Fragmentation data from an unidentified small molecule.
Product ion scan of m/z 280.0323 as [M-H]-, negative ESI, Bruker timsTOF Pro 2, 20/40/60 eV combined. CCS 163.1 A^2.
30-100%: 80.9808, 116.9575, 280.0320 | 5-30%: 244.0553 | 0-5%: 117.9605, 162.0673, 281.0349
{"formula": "C12H12ClN3OS", "smiles": "O=C(NC1CCc2nccn2C1)c1ccc(Cl)s1"}
